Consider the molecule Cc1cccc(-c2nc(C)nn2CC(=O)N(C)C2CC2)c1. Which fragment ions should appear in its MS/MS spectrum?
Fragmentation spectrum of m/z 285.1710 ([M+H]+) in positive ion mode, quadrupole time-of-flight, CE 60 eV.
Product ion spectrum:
strong (>30%): 84.081 [C5H10N+] 91.055 [C7H7+] 116.050 117.058 118.066
medium (5-30%): 70.065 [C4H8N+] 82.066 [C5H8N+] 89.039 [C7H5+] 90.047 [C7H6+] 128.051 145.077 174.102 [C10H12N3+]
